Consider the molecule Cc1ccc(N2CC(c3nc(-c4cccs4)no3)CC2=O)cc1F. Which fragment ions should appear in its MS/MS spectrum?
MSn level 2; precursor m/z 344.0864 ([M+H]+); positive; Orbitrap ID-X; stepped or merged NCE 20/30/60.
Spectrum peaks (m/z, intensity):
* (55.018,23) [C3H3O+]
* (109.044,29) [C7H6F+]
* (125.017,103) [C5H5N2S+]
* (136.055,182) [C8H7FN+]
* (138.071,535) [C8H9FN+]
* (148.055,25) [C9H7FN+]
* (149.063,97)
* (150.035,79) [C8H5FNO+]
* (150.071,23) [C9H9FN+]
* (164.051,23) [C9H7FNO+]
* (164.087,119) [C10H11FN+]
* (192.082,1000) [C11H11FNO+]
* (218.061,39)
* (220.077,213)
* (238.087,51)
* (344.086,395) [C17H15FN3O2S+]
